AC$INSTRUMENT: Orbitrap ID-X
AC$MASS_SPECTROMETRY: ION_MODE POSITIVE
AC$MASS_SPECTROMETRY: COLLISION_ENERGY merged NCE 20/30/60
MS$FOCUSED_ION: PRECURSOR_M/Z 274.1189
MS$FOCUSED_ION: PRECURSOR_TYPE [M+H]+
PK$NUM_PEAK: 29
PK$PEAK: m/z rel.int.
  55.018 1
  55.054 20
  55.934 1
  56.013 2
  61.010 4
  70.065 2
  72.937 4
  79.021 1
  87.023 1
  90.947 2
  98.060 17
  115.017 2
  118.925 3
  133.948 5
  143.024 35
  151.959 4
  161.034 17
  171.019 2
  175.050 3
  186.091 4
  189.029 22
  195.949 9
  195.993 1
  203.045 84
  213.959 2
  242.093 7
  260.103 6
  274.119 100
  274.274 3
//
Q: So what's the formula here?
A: C14H15N3O3
Q: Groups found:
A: ester, amide, methoxy, benzene ring, pyrrolidine, pyrazole
Q: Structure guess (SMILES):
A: c12cc(C(=O)N3CCCC3)ccc1[nH]nc2C(=O)OC
